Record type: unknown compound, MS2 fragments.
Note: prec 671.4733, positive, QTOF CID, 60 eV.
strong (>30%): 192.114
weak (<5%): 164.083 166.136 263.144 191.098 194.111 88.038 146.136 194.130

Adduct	[2M+H]+
Formula	C17H29N5O2
Smiles	CCC(C)NC(=O)C(C)NC(=O)Nc1ccc(N(CC)CC)nc1
Name	N-(butan-2-yl)-2-({[6-(diethylamino)pyridin-3-yl]carbamoyl}amino)propanamide
